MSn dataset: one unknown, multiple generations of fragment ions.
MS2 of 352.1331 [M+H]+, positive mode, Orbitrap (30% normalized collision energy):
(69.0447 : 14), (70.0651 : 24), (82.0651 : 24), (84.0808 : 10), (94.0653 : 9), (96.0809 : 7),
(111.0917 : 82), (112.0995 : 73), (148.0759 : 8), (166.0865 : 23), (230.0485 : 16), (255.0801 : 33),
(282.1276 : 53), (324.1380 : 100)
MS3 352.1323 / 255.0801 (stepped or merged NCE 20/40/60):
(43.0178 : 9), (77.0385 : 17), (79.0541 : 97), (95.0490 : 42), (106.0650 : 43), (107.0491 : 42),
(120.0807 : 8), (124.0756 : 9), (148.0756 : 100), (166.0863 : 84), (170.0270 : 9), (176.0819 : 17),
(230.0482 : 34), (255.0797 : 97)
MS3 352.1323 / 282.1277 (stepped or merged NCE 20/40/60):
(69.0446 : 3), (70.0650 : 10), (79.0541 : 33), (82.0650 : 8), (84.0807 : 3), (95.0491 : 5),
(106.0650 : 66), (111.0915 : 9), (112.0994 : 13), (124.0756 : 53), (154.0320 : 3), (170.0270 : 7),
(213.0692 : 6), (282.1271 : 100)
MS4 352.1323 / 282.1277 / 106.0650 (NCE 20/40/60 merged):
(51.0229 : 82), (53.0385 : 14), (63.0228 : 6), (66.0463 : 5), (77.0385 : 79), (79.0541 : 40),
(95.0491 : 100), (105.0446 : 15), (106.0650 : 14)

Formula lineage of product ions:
C16H22N3O4S+, minus C5H7NO gives C11H15N2O3S+
C16H22N3O4S+, minus C3H2O2 gives C13H20N3O2S+, minus C6H12N2O2S gives C7H8N+
{"formula": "C16H21N3O4S", "smiles": "Cc1ccc(S(=O)(=O)N2CCN(C3CC3)C(=O)C2)cc1NC(C)=O"}
